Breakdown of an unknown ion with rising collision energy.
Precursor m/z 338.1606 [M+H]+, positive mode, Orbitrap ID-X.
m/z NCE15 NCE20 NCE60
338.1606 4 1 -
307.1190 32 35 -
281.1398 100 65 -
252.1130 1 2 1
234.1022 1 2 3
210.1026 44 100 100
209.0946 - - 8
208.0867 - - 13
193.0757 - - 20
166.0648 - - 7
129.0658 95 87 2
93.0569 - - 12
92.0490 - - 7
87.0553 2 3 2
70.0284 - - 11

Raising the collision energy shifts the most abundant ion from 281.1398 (C16H17N4O+) to 210.1026 (C13H12N3+).
1. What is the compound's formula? C18H19N5O2
2. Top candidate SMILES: CNC(=O)NCCC(=O)Nc1ccc(-n2ncc3ccccc32)cc1
